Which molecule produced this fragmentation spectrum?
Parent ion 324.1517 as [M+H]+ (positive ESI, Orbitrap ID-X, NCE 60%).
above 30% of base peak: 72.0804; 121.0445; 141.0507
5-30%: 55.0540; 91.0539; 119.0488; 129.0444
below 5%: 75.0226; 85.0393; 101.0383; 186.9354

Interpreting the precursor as [M+H]+ gives M = 324.1517 - 1.0073, i.e. 323.1444 Da.
How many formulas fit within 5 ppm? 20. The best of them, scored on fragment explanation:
C16H19F2N3O2 -0.3 ppm, 100%
C7H21F3N7O2P -0.7 ppm, 86%
C9H19F2N9S -2.5 ppm, 87%
C9H16F3N9O +4.4 ppm, 92%
Assigned: C16H19F2N3O2; ppm error -0.3; rings + double bonds 8.
Fragment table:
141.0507 C8H7F2+, loss of C8H13N3O2
121.0445 C8H6F+, loss of C8H14FN3O2
91.0539 C7H7+, loss of C9H13F2N3O2; benzyl/tropylium
72.0804 C4H10N+, loss of C12H10F2N2O2
55.0540 C4H7+, loss of C12H13F2N3O2
Possible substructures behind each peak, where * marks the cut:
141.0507 *C(C)c1c(F)cccc1F
72.0804 *NC(*)C(C)C
55.0540 *C(*)C(C)C
This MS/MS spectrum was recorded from Cc1noc(C(NC(=O)C(C)c2c(F)cccc2F)C(C)C)n1, which has the formula C16H19F2N3O2.
